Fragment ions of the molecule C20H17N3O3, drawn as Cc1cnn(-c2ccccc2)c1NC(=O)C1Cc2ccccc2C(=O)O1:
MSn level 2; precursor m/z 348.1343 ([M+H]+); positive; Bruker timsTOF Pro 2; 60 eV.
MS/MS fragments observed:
77.039 28 C6H5+
91.055 100 C7H7+
92.052 18
103.055 50 C8H7+
117.058 12 C8H7N+
118.065 9 C8H8N+
120.082 9 C8H10N+
128.051 52 C9H6N+
130.066 72 C9H8N+
131.056 49
132.069 20
133.029 30 C8H5O2+
145.077 12 C9H9N2+
156.068 10 C10H8N2+
157.077 27 C10H9N2+
174.103 12 C10H12N3+
184.088 10 C11H10N3+
185.059 12
200.084 14 C11H10N3O+
